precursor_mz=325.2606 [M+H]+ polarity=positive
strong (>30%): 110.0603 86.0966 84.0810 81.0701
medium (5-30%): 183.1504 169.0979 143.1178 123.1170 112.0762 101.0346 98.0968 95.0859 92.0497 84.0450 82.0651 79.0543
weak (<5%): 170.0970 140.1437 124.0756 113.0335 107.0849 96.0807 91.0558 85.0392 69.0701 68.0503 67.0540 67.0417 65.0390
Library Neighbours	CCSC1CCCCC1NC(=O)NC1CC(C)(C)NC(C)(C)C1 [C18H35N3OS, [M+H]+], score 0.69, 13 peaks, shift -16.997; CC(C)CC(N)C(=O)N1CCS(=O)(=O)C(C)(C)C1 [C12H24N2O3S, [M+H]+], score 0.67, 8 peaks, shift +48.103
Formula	C17H32N4O2
Fragments	169.0979 C8H13N2O2+, 110.0603 C6H8NO+, 92.0497 C6H6N+, 86.0966 C5H12N+, 84.0810 C5H10N+, 84.0450 C4H6NO+, 82.0651 C5H8N+, 81.0701 C6H9+
Smiles	CC1(C)CC(NC(=O)NCC(=O)N2CCCCC2)CC(C)(C)N1
Name	1-[2-oxo-2-(piperidin-1-yl)ethyl]-3-(2,2,6,6-tetramethylpiperidin-4-yl)urea
Instrument	Bruker timsTOF Pro 2
Collision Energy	60 eV
Ccs	184.5
